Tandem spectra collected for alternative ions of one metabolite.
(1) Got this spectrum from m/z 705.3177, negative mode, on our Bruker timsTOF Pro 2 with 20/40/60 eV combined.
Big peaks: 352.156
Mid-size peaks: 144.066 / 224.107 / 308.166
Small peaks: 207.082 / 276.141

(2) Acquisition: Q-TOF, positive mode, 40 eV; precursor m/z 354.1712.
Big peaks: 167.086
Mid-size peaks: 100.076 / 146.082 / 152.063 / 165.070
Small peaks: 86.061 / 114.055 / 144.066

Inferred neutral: 353.1625 from 705.3177 as [2M-H]-; 353.1639 from 354.1712 as [M+H]+
Q: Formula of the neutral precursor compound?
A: C21H23NO4
Q: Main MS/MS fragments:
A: from the [2M-H]- precursor, 352.156 C21H22NO4-, 308.166 C20H22NO2-, 224.107 C15H14NO-, 144.066 C6H10NO3-
Q: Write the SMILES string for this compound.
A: COC1(C(=O)O)CCN(C(=O)CC(c2ccccc2)c2ccccc2)C1
